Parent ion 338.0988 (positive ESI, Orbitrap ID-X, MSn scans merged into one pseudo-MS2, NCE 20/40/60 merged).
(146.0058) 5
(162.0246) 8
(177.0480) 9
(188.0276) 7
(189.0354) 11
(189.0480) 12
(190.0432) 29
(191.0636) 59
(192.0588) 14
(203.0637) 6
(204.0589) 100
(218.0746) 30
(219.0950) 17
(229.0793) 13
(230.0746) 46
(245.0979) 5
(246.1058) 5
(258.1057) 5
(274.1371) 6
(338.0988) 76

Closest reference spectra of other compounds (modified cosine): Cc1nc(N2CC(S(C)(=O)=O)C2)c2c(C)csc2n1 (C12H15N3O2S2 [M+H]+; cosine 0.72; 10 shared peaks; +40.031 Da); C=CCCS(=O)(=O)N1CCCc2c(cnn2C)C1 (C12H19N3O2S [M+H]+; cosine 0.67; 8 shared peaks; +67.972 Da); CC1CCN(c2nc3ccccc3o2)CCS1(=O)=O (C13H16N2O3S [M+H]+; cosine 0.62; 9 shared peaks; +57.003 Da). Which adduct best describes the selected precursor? [M+H]+. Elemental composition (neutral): C15H19N3O2S2. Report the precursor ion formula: C15H20N3O2S2+. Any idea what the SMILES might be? CC1(C)CN(c2ncnc3sc4c(c23)CCC4)CCS1(=O)=O.
